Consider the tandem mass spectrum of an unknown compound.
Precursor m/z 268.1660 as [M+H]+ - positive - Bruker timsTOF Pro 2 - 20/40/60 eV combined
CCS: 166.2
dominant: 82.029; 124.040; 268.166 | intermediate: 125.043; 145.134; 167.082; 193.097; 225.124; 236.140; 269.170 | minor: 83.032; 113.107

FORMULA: C13H21N3O3
SMILES: COCCN1CCN(C(=O)c2c(C)noc2C)CC1
